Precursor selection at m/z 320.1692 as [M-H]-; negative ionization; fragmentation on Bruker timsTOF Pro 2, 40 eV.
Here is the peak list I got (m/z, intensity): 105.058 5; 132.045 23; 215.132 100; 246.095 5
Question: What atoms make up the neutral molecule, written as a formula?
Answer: C18H27NO2S
Question: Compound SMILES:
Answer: CC(C)(C)S(=O)Cc1cccc(NC(=O)C2CCCCC2)c1
